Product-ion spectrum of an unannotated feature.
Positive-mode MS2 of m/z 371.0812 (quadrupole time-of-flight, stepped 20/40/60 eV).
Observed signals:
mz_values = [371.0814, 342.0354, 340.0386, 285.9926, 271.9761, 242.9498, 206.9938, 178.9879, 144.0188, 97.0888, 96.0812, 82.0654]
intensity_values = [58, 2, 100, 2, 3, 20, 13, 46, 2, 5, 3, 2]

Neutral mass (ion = [M+H]+): 371.0812 - 1.0073 = 370.0739 Da.
Formula: C14H18ClF3N2O2S, +2.6 ppm, RDBE 5 (one of 161 candidates at 10 ppm).
Key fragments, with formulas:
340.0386 C13H14ClF3NO2S+, loss of methylamine (CH5N)
271.9761 C8H6ClF3NO2S+, loss of C6H13N
242.9498 C7H3ClF3O2S+, loss of C7H16N2
97.0888 C6H11N+, loss of C8H8ClF3NO2S
96.0812 C6H10N+, loss of C8H9ClF3NO2S
Substructures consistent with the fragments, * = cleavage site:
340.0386 *CC1CCN(S(=O)(=O)c2ccc(Cl)c(C(F)(F)F)c2)CC1
242.9498 *S(=O)(=O)c1ccc(Cl)c(C(F)(F)F)c1
97.0888 *CC1CCN(*)CC1
96.0812 *CC1CCN(*)CC1
Compound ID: ({1-[4-chloro-3-(trifluoromethyl)benzenesulfonyl]piperidin-4-yl}methyl)(methyl)amine; molecular formula C14H18ClF3N2O2S; SMILES CNCC1CCN(S(=O)(=O)c2ccc(Cl)c(C(F)(F)F)c2)CC1
